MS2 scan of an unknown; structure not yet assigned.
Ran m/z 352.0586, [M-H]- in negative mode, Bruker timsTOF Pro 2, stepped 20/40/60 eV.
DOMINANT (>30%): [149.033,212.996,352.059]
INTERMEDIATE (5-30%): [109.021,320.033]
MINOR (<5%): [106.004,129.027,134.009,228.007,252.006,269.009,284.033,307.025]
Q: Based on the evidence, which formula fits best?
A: C12H14F3N3O4S
Q: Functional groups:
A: methoxy; sulfonamide; furan; pyrazole; trifluoromethyl
Q: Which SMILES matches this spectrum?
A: COCC(NS(=O)(=O)c1cn(C)nc1C(F)(F)F)c1ccco1
